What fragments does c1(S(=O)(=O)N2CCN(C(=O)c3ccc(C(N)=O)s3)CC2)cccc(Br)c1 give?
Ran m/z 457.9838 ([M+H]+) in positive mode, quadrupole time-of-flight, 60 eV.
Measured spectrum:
110.990  100
153.996  63
82.995  7
